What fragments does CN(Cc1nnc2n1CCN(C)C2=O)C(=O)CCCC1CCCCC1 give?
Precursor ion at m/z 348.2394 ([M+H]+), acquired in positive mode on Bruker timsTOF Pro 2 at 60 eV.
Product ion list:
strong (>30%): 93.0702 [C7H9+] 153.0781 [C6H9N4O+]
medium (5-30%): 77.0390 [C6H5+] 79.0546 [C6H7+] 81.0702 [C6H9+] 91.0548 [C7H7+] 96.0199 [C3H2N3O+] 96.0560 [C4H6N3+] 107.0861 [C8H11+] 111.0552 128.0827 135.1177 [C10H15+]
Ion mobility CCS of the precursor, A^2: 186.9
